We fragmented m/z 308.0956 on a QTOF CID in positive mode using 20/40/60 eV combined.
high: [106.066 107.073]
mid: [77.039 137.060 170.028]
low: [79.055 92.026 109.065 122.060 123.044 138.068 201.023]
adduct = [M+H]+
formula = C15H17NO4S
precursor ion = C15H18NO4S+
diagnostic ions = 77.039 = phenyl
smiles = COc1ccc(OC)c(S(=O)(=O)Nc2ccccc2C)c1
